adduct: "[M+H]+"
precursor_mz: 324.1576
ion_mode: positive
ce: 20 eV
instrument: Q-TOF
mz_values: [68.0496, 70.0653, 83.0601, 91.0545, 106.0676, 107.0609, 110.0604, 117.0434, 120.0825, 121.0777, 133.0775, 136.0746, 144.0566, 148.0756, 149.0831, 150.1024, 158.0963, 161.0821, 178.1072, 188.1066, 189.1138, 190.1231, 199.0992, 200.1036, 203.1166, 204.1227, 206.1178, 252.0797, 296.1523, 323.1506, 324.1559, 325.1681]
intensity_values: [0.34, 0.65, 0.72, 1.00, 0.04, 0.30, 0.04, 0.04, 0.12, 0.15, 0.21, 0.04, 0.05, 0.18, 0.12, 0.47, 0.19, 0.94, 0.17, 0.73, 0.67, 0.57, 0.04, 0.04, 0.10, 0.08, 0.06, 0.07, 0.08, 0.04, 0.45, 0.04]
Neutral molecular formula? C16H17N7O. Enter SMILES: n1nnn2nc(NC3CCN(C(=O)Cc4ccccc4)C3)ccc12. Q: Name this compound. 2-phenyl-1-[3-({[1,2,3,4]tetrazolo[1,5-b]pyridazin-6-yl}amino)pyrrolidin-1-yl]ethan-1-one.
